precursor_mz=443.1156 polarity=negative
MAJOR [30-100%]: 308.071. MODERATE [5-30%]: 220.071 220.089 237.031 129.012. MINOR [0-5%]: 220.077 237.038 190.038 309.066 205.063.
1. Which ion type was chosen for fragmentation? [M+Cl]-
2. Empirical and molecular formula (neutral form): C18H24N4O5S
3. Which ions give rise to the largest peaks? 308.071 C13H14N3O4S-; 129.012 C4H5N2OS-
4. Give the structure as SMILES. CC(Sc1nnc(-c2cc(OC)cc(OC)c2)o1)C(=O)NC(=O)NC(C)(C)C
5. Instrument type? Bruker timsTOF Pro 2
6. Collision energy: stepped 20/40/60 eV
7. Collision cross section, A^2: 206.8
